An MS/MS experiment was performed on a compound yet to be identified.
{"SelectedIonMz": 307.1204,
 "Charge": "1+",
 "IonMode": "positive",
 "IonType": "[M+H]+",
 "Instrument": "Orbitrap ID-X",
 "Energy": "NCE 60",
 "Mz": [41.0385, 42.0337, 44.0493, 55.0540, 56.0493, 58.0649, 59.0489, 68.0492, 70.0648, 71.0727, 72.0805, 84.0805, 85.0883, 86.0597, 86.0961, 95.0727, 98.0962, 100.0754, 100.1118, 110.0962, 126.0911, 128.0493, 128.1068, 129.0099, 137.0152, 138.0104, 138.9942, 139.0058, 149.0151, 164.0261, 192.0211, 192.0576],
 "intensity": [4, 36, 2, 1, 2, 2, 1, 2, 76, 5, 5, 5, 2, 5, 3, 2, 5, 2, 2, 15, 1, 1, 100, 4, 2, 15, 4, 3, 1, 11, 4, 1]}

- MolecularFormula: C16H19ClN2O2
- Structure, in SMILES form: CC1CN(Cc2cc(-c3ccc(Cl)cc3)no2)C(C)CO1
